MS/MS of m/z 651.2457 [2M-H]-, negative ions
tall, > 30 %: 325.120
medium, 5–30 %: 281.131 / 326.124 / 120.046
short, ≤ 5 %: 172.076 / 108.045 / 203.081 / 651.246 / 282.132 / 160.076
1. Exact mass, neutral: 326.1267
2. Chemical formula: C18H18N2O4
3. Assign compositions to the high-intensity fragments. 325.120 C18H17N2O4-; 281.131 C17H17N2O2-; 120.046 C7H6NO-
4. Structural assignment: O=C(O)c1cccc(C(=O)NC2CCCOC2c2ccncc2)c1
5. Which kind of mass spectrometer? Bruker timsTOF Pro 2
6. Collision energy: stepped 20/40/60 eV
7. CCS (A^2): 254.1
